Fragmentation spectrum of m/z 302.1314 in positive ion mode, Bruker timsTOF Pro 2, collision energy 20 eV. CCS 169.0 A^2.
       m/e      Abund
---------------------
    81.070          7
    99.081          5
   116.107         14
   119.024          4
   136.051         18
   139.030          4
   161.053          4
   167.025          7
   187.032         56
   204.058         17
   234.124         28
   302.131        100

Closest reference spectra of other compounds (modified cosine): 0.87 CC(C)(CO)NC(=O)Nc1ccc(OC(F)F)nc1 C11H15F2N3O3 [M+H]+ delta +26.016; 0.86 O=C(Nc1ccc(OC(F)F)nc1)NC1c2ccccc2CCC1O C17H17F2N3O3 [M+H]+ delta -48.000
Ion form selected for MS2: [M+H]+
Give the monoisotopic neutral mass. 301.1238
Q: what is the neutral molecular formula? C13H17F2N3O3
Fragment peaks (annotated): 234.124 C12H16N3O2+, 204.058 C7H8F2N3O2+, 187.032 C7H5F2N2O2+, 136.051 C6H6N3O+, 116.107 C6H14NO+
For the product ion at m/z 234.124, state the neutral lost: CH2F2O
Rings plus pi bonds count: 6
Substructures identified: urea, pyridine
Structure, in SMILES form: CCC1OCCC1NC(=O)Nc1ccc(OC(F)F)nc1
